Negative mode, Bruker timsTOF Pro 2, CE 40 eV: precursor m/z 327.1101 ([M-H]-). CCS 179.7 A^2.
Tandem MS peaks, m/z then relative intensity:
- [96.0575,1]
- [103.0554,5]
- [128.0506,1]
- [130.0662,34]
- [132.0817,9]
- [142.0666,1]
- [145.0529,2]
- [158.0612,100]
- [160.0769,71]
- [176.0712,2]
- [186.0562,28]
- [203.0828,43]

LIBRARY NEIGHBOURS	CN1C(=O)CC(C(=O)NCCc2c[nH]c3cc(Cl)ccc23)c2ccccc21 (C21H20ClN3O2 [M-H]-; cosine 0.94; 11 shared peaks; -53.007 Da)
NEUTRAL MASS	328.1172
FORMULA	C16H16N4O4
GROUPS	carboxylic acid; amide; lactam; benzene ring; pyrazole
SMILES	CN1C(=O)CC(C(=O)Nc2ccn(CC(=O)O)n2)c2ccccc21
